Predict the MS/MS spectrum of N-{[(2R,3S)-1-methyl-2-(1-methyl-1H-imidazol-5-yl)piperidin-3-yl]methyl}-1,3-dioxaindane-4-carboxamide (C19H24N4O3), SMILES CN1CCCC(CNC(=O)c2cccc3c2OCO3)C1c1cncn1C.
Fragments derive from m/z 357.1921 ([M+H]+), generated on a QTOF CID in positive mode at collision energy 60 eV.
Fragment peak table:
low (up to 5%): 77.040	109.079	120.081	121.077	133.076	149.108	161.108
mid (5 to 30%): 83.062	94.066	108.082	121.029	135.092
high (over 30%): 110.097	149.024
